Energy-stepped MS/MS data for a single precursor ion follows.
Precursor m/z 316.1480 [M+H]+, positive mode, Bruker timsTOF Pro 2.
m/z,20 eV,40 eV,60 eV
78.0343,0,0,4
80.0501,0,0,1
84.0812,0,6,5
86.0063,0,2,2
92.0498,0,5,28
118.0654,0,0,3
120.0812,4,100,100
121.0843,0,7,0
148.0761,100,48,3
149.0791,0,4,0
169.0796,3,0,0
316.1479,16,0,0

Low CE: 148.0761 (C9H10NO+) most intense. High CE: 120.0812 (C8H10N+) most intense.
What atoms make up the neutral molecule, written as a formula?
C17H21N3OS
Suggested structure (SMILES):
O=C(CCCc1ccccn1)N1CCCCC1c1nccs1
Library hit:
4-(pyridin-2-yl)-1-[2-(1,3-thiazol-2-yl)piperidin-1-yl]butan-1-one
